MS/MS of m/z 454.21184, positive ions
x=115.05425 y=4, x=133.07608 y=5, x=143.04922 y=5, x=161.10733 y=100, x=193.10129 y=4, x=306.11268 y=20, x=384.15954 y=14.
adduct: [M+H]+
formula: C28H27N3O3
rdbe: 17
smiles: C1CN2C(c3ccccc3)C3C(=O)N(c4ccc(OCC)cc4)C(=O)C3(c3ccccc3)N2C1
instrument: Orbitrap ID-X
collision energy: 30% (normalized)
